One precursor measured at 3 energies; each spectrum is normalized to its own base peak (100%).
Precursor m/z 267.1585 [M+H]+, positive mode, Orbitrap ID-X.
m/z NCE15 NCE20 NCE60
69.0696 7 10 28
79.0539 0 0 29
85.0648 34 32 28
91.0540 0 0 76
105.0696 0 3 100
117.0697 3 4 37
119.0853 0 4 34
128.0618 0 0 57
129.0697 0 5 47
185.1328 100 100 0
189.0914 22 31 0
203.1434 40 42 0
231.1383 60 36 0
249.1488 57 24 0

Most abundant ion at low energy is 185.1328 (C14H17+); at high energy it is 105.0696 (C8H9+).
formula: C15H22O4
np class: Terpenoids > Sesquiterpenoids > Germacrane sesquiterpenoids
smiles: C=C1C(=O)OC2CC(C)=C(C(C)CCCO)C(O)C12
name: britannilactone
main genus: Pentanema
